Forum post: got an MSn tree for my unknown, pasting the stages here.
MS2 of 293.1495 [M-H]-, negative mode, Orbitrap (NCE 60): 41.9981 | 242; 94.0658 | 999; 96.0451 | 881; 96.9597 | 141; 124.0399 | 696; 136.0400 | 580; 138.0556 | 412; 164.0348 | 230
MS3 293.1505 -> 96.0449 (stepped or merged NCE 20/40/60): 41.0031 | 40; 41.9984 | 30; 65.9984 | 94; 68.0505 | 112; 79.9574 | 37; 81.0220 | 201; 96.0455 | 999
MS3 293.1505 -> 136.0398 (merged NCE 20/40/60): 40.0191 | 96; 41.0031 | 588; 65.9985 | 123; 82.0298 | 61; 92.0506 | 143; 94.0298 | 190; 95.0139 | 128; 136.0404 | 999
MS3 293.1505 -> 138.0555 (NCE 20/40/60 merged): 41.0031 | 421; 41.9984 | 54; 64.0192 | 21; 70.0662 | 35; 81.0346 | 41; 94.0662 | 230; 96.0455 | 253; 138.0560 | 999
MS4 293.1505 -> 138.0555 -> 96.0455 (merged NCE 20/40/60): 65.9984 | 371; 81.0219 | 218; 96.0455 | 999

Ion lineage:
C15H21N2O4- -(C10H15NO3)-> C5H6NO-
C15H21N2O4- -(C8H15NO2)-> C7H6NO2-
C15H21N2O4- -(C8H13NO2)-> C7H8NO2- -(C2H2O)-> C5H6NO-
Formula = C15H22N2O4
Smiles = CCC1(NC(=O)Cn2c(C)cc(O)cc2=O)CCOCC1
